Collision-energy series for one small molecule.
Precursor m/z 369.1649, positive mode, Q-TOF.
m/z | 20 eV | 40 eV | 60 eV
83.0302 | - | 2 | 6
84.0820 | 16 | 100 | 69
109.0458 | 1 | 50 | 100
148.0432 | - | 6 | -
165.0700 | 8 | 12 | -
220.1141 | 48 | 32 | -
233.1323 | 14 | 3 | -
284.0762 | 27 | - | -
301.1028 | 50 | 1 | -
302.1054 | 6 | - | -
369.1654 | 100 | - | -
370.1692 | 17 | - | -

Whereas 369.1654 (C18H26FN2O3S+) is the most intense fragment under gentle conditions, 109.0458 (C7H6F+) prevails under harsh ones.
What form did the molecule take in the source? [M+H]+. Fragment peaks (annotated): 301.1028 C13H18FN2O3S+, 284.0762 C13H15FNO3S+, 220.1141 C13H15FNO+, 109.0458 C7H6F+, 84.0820 C5H10N+. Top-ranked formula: C18H25FN2O3S. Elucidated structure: O=C(Cc1ccc(F)cc1)N1CCCC(S(=O)(=O)NC2CCCC2)C1.
